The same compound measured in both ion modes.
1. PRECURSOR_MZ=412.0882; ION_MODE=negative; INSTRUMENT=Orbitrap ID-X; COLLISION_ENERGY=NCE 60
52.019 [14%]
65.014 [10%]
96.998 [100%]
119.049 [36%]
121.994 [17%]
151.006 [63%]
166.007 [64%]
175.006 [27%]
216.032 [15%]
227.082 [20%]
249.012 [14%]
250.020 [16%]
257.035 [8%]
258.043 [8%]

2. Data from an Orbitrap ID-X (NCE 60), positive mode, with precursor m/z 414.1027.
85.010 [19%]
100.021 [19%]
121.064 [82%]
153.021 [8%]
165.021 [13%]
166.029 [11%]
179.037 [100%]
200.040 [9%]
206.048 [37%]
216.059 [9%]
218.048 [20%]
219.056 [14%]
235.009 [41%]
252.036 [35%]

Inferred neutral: 413.0955 from 412.0882 as [M-H]-, 413.0954 from 414.1027 as [M+H]+
- Which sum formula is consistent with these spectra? C21H20ClN3O2S
- Give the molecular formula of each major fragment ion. from the [M-H]- precursor, 250.020 C11H9ClN3S-; 227.082 C13H11N2O2-; 175.006 C9H4ClN2-; 121.994 C5H2N2S-; 119.049 C8H7O-
- What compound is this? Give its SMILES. C(Cc1ccc(OC)cc1)C(=O)Nc1c2c(nn1-c1ccc(Cl)cc1)CSC2
